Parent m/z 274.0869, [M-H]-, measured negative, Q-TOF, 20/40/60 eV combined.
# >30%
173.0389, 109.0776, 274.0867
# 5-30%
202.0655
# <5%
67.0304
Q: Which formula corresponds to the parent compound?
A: C10H17N3O4S
Q: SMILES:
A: CC(C(=O)O)N(C)S(=O)(=O)c1cnn(C(C)C)c1
